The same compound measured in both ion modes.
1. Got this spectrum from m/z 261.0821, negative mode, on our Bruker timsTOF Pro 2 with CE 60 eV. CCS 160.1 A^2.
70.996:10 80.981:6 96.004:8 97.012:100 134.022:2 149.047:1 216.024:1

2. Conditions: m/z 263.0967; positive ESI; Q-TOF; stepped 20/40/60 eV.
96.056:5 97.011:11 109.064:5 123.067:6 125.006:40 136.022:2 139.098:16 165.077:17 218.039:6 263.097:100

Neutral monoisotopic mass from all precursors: 262.0894 from 261.0821 as [M-H]-, 262.0894 from 263.0967 as [M+H]+.
formula	C12H14N4OS
fragments	from the [M+H]+ precursor, 218.039 C10H8N3OS+, 165.077 C7H9N4O+, 139.098 C6H11N4+, 125.006 C6H5OS+, 97.011 C5H5S+
smiles	Cc1cscc1C(=O)Nc1cncnc1N(C)C
